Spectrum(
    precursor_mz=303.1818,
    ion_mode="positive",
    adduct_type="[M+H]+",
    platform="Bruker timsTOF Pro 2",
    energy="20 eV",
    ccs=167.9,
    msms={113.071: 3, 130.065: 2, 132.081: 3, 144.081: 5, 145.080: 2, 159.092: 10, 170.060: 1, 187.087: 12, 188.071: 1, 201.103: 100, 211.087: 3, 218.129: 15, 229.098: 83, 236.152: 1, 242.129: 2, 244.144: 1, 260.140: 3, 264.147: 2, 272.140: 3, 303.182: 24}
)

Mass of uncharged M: 302.1743
What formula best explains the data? C16H22N4O2
Which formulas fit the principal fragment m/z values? 229.098 C13H13N2O2+; 218.129 C12H16N3O+; 201.103 C12H13N2O+; 187.087 C11H11N2O+; 159.092 C10H11N2+
Precursor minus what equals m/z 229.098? C3H10N2
Functional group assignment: amide, secondary amine, benzene ring, indole
What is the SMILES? CNCCC(=O)NC(Cc1c[nH]c2ccccc12)C(=O)NC
